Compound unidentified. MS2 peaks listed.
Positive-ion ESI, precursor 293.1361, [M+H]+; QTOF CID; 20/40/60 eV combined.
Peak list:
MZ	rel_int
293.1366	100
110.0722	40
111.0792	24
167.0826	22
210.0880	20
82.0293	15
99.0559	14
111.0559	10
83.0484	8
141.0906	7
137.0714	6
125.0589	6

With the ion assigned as [M+H]+, the free molecule has mass 293.1361 - 1.0073 = 292.1288.
Neutral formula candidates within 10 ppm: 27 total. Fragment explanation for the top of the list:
C12H16N6O3 +1.5 ppm, 100%
C9H17FN6O4 -2.4 ppm, 88%
C10H15F3N6O +9.9 ppm, 100%
Tied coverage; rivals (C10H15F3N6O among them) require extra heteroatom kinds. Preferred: C12H16N6O3, +1.5 ppm, RDBE 8.
Fragment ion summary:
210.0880 C9H12N3O3+, loss of C3H5N3
167.0826 C8H11N2O2+, loss of C4H6N4O
110.0722 C5H8N3+, loss of C7H9N3O3
99.0559 C4H7N2O+, loss of C8H10N4O2
82.0293 C4H4NO+, loss of C8H13N5O2
Explained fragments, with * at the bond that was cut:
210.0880 *C(=O)NC1COCC1Oc1cnn(C)c1
167.0826 *C1COCC1Oc1cnn(C)c1
99.0559 *Oc1cnn(C)c1
82.0293 *NC1COCC1*
Record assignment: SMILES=Cn1cc(OC2COCC2NC(=O)c2cnnn2C)cn1; formula=C12H16N6O3
